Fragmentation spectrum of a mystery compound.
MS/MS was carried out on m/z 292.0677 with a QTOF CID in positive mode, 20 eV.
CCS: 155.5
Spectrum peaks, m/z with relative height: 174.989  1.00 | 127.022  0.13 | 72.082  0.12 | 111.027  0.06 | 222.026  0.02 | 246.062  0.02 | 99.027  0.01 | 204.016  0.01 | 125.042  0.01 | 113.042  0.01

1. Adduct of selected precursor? [M+H]+
2. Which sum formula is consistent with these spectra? C11H17NO4S2
3. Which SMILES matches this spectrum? Cc1cc(C)c(S(=O)(=O)N(CC(=O)O)C(C)C)s1
